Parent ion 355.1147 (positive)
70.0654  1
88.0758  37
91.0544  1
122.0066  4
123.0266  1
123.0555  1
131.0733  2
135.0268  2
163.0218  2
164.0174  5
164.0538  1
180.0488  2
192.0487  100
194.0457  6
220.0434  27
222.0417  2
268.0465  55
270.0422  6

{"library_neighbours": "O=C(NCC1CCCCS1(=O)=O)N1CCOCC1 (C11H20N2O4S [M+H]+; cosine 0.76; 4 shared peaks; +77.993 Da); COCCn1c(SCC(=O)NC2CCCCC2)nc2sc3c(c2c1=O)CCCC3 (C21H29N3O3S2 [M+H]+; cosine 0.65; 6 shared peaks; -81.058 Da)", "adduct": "[M+H]+", "candidate_formulas": "C16H22N2O3S2 (+0.7 ppm), C9H11F5N10 (-4.0 ppm), C14H27O4PS2 (-4.0 ppm), C16H16F6O2 (+5.6 ppm); 102 CHNOPSFCl formulas within 10 ppm", "formula": "C16H22N2O3S2", "fragments": "268.0465 C12H14NO2S2+, 192.0487 C10H10NOS+, 88.0758 C4H10NO+", "neutral_losses": "C4H9NO (morpholine) to 268.0465", "groups": "amide, thioether, morpholine, thiophene", "smiles": "CSCC(=O)Nc1sc2c(c1C(=O)N1CCOCC1)CCCC2", "instrument": "Bruker timsTOF Pro 2", "collision_energy": "20/40/60 eV combined", "ccs": "181.3"}
